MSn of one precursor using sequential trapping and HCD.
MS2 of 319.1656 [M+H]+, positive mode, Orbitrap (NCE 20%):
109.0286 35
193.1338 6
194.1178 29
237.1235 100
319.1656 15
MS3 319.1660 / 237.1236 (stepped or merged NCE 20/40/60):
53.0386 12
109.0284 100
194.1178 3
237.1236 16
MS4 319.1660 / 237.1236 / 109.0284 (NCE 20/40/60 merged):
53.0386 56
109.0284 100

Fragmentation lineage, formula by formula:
C17H23N2O4+, minus C5H6O gives C12H17N2O3+, minus C6H12N2O gives C6H5O2+
Formula: C17H22N2O4
Smiles: Cc1ccc(C(=O)NCC(C)(C)CNC(=O)c2ccc(C)o2)o1
